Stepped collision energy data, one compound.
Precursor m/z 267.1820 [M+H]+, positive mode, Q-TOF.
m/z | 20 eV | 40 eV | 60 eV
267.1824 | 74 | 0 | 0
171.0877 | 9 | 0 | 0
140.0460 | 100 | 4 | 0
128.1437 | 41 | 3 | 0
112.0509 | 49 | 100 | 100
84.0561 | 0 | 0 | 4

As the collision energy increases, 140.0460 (C5H6N3O2+) gives way to 112.0509 (C4H6N3O+) as the dominant ion.
Question: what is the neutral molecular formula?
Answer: C13H22N4O2
Question: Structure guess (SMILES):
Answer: CN(CC1CCCCC1)C(=O)Cn1cnn(C)c1=O
